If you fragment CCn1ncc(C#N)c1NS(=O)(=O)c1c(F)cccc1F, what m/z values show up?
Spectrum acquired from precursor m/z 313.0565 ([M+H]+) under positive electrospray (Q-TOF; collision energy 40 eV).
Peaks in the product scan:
    107.036|32
    108.044|100
    113.020|11 C6H3F2+
    129.014|15
    160.987|10 C6H3F2OS+
    176.981|7 C6H3F2O2S+
    192.037|4
    219.048|15
Ion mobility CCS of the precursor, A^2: 162.1
